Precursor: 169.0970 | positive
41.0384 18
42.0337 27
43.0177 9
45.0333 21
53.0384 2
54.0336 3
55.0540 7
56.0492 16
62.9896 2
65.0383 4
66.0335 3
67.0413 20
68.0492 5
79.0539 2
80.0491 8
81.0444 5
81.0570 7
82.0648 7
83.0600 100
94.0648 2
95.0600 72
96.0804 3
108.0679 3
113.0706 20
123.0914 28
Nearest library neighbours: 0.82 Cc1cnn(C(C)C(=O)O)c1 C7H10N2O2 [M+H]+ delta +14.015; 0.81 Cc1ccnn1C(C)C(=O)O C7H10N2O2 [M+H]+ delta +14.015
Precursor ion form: [M+H]+
Possible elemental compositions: C8H12N2O2 (-0.9 ppm)
Give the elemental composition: C8H12N2O2
Major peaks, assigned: 123.0914 C7H11N2+; 113.0706 C5H9N2O+; 95.0600 C5H7N2+; 83.0600 C4H7N2+; 80.0491 C5H6N+; 45.0333 C2H5O+; 43.0177 C2H3O+; 41.0384 C3H5+
Which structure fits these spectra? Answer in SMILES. CCC(C(=O)O)n1ccc(C)n1
MS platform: Orbitrap ID-X
Collision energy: 60% (normalized)
